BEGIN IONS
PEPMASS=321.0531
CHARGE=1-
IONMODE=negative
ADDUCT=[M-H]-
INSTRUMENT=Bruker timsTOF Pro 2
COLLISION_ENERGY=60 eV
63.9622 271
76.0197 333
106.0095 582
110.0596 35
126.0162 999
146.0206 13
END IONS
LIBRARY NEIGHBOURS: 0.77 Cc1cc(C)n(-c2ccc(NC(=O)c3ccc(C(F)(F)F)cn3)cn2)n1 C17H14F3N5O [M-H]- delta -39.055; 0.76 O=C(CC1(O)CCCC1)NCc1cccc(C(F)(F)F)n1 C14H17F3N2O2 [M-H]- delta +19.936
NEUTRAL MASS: 322.0599
FORMULA: C12H13F3N2O3S
FRAGMENTS: 126.0162 C6H2F2N-; 110.0596 C6H8NO-; 106.0095 C6HFN-; 76.0197 C5H2N-; 63.9622 O2S-
SMILES: C(=O)(NC1CCS(=O)(=O)C1C)c1cccc(C(F)(F)F)n1
